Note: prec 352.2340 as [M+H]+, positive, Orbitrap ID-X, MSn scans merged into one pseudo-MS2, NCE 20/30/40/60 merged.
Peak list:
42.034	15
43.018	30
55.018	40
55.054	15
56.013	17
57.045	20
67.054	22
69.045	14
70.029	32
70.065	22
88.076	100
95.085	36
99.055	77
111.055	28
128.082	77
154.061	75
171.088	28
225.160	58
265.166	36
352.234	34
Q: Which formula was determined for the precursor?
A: C17H30N5O3+
Q: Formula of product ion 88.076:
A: C4H10NO+
Q: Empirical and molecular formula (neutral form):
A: C17H29N5O3
Q: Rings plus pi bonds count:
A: 6
Q: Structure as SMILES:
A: Cc1noc(CCNC(=O)NCC2(N3CCOCC3)CCCCC2)n1
